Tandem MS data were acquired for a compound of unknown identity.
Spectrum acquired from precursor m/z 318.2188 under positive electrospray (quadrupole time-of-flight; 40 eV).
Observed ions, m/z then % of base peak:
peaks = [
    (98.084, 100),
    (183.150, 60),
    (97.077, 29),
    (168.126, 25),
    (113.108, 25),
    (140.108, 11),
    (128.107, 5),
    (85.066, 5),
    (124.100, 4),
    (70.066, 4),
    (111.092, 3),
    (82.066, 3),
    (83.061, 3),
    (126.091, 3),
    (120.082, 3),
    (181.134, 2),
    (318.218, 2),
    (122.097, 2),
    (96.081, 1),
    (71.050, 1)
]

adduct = [M+H]+
formula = C18H27N3O2
rdbe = 7
groups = amide, tertiary amine, benzene ring, piperazine
smiles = Cc1ccc(NC(=O)CN2CCN(CC3CCCO3)CC2)cc1
